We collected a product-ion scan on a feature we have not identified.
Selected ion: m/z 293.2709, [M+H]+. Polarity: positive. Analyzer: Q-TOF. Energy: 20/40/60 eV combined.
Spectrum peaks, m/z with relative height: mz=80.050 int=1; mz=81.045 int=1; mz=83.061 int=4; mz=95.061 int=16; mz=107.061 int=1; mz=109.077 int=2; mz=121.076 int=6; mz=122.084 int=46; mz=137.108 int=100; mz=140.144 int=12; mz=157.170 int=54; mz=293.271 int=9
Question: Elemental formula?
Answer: C17H32N4
Question: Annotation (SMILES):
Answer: CC1(C)CC(NCc2c[nH]nc2C(C)(C)C)CC(C)(C)N1
